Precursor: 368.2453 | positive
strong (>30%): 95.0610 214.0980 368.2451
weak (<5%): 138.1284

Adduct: [M+H]+
Formula: C21H29N5O
Fragments: 214.0980 C12H12N3O+, 95.0610 C5H7N2+
Smiles: Cn1cc(CNc2ccc(C(=O)NCC3CCN(C4CC4)CC3)cc2)cn1
Instrument: Bruker timsTOF Pro 2
Collision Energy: stepped 20/40/60 eV
Ccs: 202.6
